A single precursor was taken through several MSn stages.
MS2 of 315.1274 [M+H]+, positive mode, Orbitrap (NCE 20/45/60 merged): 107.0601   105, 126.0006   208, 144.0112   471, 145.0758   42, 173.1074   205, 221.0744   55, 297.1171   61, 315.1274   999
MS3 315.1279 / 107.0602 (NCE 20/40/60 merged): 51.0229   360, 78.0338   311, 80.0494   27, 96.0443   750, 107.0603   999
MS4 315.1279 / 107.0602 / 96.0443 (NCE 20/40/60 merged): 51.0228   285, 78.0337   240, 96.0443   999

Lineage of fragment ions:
C16H19N4OS+, minus C10H12N2OS gives C6H7N2+
{"formula": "C16H18N4OS", "smiles": "Cc1nc(C(=O)N2CCC3CN(c4ccccn4)CC32)cs1"}
